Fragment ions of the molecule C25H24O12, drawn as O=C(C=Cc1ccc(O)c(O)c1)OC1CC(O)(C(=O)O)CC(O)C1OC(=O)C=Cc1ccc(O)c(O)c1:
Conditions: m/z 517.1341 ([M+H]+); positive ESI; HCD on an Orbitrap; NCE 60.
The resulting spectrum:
above 30% of base peak at m/z 135.0441, 145.0285, 163.0392.
5-30% at m/z 89.0384, 107.0490, 117.0335.
below 5% at m/z 79.0540.
